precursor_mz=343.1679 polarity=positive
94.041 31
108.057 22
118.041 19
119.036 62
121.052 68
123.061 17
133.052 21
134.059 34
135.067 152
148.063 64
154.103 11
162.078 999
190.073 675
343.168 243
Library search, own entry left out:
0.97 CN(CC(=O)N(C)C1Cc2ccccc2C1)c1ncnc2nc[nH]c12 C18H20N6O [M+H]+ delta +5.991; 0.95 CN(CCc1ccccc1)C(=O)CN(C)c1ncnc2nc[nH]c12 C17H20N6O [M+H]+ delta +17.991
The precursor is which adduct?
[M+H]+
Which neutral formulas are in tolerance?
C19H22F4O (-0.2 ppm), C17H19FN6O (+0.5 ppm), C10H24FN6O4P (+7.5 ppm); 54 CHNOPSFCl formulas within 10 ppm
Give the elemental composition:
C17H19FN6O
Assigned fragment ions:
190.073 C8H8N5O+
Inferred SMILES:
CN(CCc1ccc(F)cc1)C(=O)CN(C)c1ncnc2nc[nH]c12
MS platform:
Bruker timsTOF Pro 2
Which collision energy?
stepped 20/40/60 eV
CCS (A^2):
167.2
